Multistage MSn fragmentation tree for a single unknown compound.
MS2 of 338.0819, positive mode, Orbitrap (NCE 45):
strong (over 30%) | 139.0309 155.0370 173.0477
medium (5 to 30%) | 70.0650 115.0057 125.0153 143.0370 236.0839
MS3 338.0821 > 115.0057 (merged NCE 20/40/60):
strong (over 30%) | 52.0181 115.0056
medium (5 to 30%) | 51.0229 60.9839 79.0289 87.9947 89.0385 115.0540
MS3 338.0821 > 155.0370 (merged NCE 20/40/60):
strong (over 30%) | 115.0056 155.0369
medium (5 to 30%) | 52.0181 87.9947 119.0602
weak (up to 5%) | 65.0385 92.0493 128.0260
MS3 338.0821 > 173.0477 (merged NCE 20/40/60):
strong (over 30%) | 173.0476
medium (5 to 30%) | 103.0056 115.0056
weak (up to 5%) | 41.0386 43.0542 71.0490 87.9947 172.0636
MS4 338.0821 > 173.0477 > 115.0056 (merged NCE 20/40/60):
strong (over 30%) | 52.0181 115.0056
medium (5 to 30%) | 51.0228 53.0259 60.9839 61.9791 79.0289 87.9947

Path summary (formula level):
C16H18Cl2N3O+ -(C12H14ClNO)-> C4H4ClN2+
C16H18Cl2N3O+ -(C9H10ClNO)-> C7H8ClN2+
ADDUCT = [M+H]+
FORMULA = C16H17Cl2N3O
SMILES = c1ccc(CCC(=O)N2CC(Cn3cc(Cl)cn3)C2)cc1Cl
